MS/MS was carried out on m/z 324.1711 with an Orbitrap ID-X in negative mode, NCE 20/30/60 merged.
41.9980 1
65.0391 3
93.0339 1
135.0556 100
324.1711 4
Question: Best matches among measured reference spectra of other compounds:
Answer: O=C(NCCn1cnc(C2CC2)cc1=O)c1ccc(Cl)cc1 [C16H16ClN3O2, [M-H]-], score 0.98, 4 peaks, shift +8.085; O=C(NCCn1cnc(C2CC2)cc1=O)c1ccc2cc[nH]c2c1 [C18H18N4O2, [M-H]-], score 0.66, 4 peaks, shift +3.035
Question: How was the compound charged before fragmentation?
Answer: [M-H]-
Question: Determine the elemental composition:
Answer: C19H23N3O2
Question: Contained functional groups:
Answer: amide, benzene ring, pyrimidine
Question: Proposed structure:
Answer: CCC(C(=O)NCCn1cnc(C2CC2)cc1=O)c1ccccc1
